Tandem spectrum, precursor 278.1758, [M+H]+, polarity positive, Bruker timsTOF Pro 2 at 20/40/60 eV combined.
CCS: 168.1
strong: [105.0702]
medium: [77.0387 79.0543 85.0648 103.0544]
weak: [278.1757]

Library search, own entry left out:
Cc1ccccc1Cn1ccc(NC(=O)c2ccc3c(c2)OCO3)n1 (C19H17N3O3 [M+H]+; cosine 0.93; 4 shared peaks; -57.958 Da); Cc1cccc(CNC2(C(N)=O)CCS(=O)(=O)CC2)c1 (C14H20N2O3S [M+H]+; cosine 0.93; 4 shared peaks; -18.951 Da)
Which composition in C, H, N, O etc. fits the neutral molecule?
C16H23NO3
Can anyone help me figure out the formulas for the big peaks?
105.0702 C8H9+, 103.0544 C8H7+, 85.0648 C5H9O+, 79.0543 C6H7+, 77.0387 C6H5+
Key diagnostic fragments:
77.0387 = phenyl
Detected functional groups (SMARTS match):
amide, benzene ring
Please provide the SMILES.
C1COC(COC(C)C(=O)NCc2ccccc2C)C1
